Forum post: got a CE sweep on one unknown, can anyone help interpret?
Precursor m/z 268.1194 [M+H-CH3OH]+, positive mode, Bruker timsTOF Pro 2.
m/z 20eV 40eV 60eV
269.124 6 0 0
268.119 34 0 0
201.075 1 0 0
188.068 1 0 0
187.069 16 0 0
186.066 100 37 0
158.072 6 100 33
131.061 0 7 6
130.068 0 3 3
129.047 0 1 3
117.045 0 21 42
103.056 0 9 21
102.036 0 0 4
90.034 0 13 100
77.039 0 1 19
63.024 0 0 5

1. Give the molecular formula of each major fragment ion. 158.072 C9H8N3+; 117.045 C7H5N2+; 77.039 C6H5+
2. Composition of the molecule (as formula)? C15H17N5O2
3. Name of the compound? 3-(2-methoxypropan-2-yl)-5-[4-(5-methyl-4H-1,2,4-triazol-3-yl)phenyl]-1,2,4-oxadiazole
4. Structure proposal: c1cc(-c2nc(C(C)(C)OC)no2)ccc1-c1nnc(C)[nH]1
